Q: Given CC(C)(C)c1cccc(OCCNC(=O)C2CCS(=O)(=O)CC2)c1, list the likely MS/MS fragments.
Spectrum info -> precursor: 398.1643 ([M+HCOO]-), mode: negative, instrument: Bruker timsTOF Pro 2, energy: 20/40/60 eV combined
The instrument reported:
# STRONG, above 30% of base peak
149.0969 [C10H13O-],352.1598 [C18H26NO4S-]
# MEDIUM, 5-30%
133.0661 [C9H9O-],134.0733 [C9H10O-]
